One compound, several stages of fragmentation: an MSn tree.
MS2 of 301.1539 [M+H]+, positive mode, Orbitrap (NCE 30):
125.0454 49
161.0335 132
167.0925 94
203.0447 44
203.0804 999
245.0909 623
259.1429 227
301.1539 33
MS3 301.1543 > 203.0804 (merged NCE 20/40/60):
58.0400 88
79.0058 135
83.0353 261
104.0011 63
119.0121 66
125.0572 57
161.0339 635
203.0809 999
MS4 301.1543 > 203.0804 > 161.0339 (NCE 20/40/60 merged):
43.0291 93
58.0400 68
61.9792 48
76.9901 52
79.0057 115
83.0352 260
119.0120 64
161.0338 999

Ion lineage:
C12H22ClN6O+ -(C6H10O)-> C6H12ClN6+ -(C3H6)-> C3H6ClN6+
Molecular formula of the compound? C12H21ClN6O
Any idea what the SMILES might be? CCCCN(NC(C)=O)c1nc(Cl)nc(NC(C)C)n1
